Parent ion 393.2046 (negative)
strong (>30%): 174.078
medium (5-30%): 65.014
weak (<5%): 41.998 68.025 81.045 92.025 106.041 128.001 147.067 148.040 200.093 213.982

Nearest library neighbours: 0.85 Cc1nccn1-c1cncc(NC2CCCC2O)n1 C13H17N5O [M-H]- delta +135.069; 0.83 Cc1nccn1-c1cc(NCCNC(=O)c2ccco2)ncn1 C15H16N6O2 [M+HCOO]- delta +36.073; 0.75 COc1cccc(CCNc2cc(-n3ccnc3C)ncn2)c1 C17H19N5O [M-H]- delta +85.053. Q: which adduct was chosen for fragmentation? [M-H]-. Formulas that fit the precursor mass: C21H26N6O2 (+0.4 ppm), C19H35ClO6 (-0.9 ppm), C15H32Cl2N8 (-2.1 ppm), C20H36ClFO2S (+2.6 ppm), C13H30F4N6OS (-4.9 ppm); 35 CHNOPSFCl formulas within 5 ppm. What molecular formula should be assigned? C21H26N6O2. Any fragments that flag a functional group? 41.998 = cyanate. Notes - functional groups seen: amide, benzene ring, imidazole, pyrimidine. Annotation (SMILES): c1c(NCCNC(=O)c2ccc(OCCCC)cc2)ncnc1-n1ccnc1C. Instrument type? Orbitrap ID-X. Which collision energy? NCE 60.
